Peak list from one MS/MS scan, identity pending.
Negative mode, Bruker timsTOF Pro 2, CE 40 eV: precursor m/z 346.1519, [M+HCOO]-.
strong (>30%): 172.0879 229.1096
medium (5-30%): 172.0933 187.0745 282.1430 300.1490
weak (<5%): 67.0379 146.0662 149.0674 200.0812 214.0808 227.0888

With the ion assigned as [M+HCOO]-, the free molecule has mass 346.1519 - 44.9982 = 301.1537.
22 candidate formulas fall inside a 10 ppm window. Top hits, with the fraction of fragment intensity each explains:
C15H19N5O2 -0.6 ppm, 97%
C10H20ClN9 +2.3 ppm, 94%
C10H22F3N5S -3.7 ppm, 95%
C13H18F3N5 +7.5 ppm, 95%
The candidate C15H19N5O2 wins on explained fragment intensity; error -0.6 ppm, RDBE 9.
Fragment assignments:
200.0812 C11H10N3O-, loss of C5H10N2O3
172.0879 C10H10N3-, loss of C6H10N2O4
Likely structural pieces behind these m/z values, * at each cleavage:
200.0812 *C(=O)c1cccc(Nc2cnn(C)c2)c1
172.0879 *c1cccc(Nc2cnn(C)c2)c1
Pretty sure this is N(c1cccc(C(=O)N(C)CCC(N)=O)c1)c1cnn(C)c1 - formula checks out as C15H19N5O2.
